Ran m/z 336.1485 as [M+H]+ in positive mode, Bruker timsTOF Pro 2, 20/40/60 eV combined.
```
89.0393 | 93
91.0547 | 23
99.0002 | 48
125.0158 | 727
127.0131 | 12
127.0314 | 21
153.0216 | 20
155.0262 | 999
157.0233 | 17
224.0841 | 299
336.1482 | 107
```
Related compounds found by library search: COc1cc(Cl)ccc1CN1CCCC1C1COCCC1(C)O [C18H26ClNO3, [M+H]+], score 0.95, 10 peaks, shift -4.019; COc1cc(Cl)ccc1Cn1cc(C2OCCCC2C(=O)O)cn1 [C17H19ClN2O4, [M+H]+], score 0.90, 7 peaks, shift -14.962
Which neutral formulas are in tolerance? C15H21N5O2S (-1.1 ppm), C8H24ClFN7O2P (+3.2 ppm), C17H22ClN3O2 (+3.5 ppm), C12H19F6N3O (-6.0 ppm), C13H20F3N5S (+6.2 ppm); 46 CHNOPSFCl formulas within 10 ppm
What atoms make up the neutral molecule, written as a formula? C17H22ClN3O2
Known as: 3-{1-[(4-chloro-2-methoxyphenyl)methyl]pyrrolidin-2-yl}-5-(propan-2-yl)-1,2,4-oxadiazole
Molecular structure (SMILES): COc1cc(Cl)ccc1CN1CCCC1c1noc(C(C)C)n1
